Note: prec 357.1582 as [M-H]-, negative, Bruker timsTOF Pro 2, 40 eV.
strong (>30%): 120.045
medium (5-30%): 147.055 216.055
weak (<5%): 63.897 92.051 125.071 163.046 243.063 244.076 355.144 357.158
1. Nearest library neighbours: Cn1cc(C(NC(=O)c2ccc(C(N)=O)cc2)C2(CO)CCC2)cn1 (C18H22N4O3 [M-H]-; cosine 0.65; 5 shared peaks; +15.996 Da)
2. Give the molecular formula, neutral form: C18H22N4O4
3. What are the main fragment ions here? 147.055 C8H7N2O-, 120.045 C7H6NO-
4. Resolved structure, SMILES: COC1CCN(Cc2nc(C(=O)N3CCc4ccnc(O)c4C3)co2)C1
